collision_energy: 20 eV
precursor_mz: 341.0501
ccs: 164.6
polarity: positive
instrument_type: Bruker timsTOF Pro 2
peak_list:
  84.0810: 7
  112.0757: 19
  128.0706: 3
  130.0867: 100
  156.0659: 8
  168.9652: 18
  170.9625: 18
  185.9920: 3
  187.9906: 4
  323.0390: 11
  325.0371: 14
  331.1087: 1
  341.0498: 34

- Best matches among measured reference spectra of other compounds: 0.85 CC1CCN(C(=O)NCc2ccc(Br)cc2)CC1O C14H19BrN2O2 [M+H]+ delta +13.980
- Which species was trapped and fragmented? [M+H]+
- What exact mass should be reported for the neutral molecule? 340.0423
- Formula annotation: C14H17BrN2O3
- Assigned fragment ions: 168.9652 C7H6Br+, 130.0867 C6H12NO2+, 112.0757 C6H10NO+
- Any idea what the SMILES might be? O=C(O)C1CCCN(C(=O)NCc2ccccc2Br)C1
